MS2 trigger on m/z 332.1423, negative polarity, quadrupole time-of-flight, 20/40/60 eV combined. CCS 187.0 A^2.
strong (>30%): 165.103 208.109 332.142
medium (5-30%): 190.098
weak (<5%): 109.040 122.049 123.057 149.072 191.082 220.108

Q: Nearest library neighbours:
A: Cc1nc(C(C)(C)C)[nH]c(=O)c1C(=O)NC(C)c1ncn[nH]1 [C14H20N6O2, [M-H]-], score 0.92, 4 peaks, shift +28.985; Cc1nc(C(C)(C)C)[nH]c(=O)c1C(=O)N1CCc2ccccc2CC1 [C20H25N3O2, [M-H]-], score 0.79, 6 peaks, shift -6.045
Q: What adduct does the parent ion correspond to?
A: [M-H]-
Q: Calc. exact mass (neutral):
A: 333.1489
Q: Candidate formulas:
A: C17H20FN3O3 (+2.1 ppm), C9H24FN5O5S (+4.1 ppm), C20H19N3O2 (+5.6 ppm), C12H26F2NO5P (-6.3 ppm), C10H23N9S2 (-6.6 ppm); 48 CHNOPSFCl formulas within 10 ppm
Q: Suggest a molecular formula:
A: C17H20FN3O3
Q: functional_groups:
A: amide; phenol; benzene ring; pyrimidine; aryl fluoride
Q: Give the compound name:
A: 2-tert-butyl-N-[(3-fluoro-4-hydroxyphenyl)methyl]-4-methyl-6-oxo-1,6-dihydropyrimidine-5-carboxamide
Q: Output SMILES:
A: Cc1nc(C(C)(C)C)[nH]c(=O)c1C(=O)NCc1ccc(O)c(F)c1
